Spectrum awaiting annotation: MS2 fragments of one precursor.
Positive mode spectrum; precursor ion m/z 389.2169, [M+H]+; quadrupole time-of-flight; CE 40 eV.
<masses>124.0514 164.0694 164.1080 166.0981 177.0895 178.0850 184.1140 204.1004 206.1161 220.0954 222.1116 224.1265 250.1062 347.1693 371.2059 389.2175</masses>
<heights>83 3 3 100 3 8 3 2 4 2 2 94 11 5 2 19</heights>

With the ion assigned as [M+H]+, the free molecule has mass 389.2169 - 1.0073 = 388.2096.
Taking C18H27F3N4O2 from the 70 candidates at 10 ppm (+2.6 ppm error, RDBE 6).
Taking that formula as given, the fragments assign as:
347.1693 C15H22F3N4O2+, loss of propene (C3H6)
250.1062 C11H15F3NO2+, loss of C7H13N3
224.1265 C10H17F3NO+, loss of C8H11N3O
206.1161 C10H15F3N+, loss of C8H13N3O2
178.0850 C10H12NO2+, loss of C8H16F3N3
164.0694 C9H10NO2+, loss of C9H18F3N3
Rough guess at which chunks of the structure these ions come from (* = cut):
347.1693 *n1nc(NC(=O)N2CCC(C(F)(F)F)C3(CCOCC3)C2)cc1C
250.1062 *C(=O)N1CCC(C(F)(F)F)C2(CCOCC2)C1
224.1265 *N1CCC(C(F)(F)F)C2(CCOCC2)C1
178.0850 *C(=O)N1CCC(*)C2(CCOCC2)C1
Solution: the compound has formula C18H27F3N4O2 and SMILES Cc1cc(NC(=O)N2CCC(C(F)(F)F)C3(CCOCC3)C2)nn1C(C)C.
